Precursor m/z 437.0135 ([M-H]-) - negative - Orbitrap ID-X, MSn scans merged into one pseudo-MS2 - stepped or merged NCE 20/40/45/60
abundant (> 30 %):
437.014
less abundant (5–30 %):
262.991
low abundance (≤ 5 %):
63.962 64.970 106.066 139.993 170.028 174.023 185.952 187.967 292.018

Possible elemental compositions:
C19H16Cl2N2O4S (0.0 ppm), C12H16ClFO14 (-1.1 ppm), C11H7F4N8O5P (-1.2 ppm), C16H14Cl2F6O3 (-3.7 ppm); 189 CHNOPSFCl formulas within 5 ppm
Give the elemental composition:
C19H16Cl2N2O4S
Fragment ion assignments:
170.028 C7H8NO2S-
Determine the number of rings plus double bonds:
12
Give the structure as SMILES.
CN(Cc1ccco1)S(=O)(=O)c1ccc(C(=O)Nc2cc(Cl)ccc2Cl)cc1
